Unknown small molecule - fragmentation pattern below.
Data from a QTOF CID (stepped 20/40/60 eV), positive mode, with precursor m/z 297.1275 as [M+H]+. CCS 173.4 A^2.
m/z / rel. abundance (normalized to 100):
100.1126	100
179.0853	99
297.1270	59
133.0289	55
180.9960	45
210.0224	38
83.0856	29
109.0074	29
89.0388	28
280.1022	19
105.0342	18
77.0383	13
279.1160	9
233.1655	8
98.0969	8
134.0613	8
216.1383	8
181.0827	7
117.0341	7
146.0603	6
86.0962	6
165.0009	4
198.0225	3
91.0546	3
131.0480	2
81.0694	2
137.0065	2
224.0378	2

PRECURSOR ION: C14H21N2O3S+
FRAGMENTS: 210.0224 C9H8NO3S+, 180.9960 C8H5O3S+, 100.1126 C6H14N+, 89.0388 C7H5+, 83.0856 C6H11+
FORMULA: C14H20N2O3S
RDBE: 6
GROUPS: primary amine; sulfonamide; benzene ring; furan
SMILES: CCCCC(CN)NS(=O)(=O)c1cc2ccccc2o1
NAME: N-(1-aminohexan-2-yl)-1-benzofuran-2-sulfonamide
